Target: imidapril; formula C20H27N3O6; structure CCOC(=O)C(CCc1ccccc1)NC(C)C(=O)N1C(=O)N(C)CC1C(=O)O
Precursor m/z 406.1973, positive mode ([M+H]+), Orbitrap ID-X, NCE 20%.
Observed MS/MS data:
```text
130.0861 3 = C6H12NO2+
145.0607 2 = C5H9N2O3+
199.0711 24 = C8H11N2O4+
234.1487 100 = C14H20NO2+
262.1433 3 = C15H20NO3+
332.1604 38 = C17H22N3O4+
406.1972 47 = C20H28N3O6+
```
